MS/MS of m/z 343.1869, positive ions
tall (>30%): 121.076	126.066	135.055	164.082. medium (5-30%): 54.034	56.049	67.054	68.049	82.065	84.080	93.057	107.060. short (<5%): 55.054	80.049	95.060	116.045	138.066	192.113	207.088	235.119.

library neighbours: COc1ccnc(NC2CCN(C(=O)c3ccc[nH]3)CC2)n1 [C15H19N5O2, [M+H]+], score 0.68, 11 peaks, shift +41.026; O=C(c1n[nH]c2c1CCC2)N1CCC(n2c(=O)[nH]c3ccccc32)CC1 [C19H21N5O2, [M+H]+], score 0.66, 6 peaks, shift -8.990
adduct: [M+H]+
formula: C17H22N6O2
smiles: O=C(NCc1ccncc1)N1CCC(n2nc(C3CC3)[nH]c2=O)CC1
instrument: Orbitrap ID-X
collision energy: 60% (normalized)
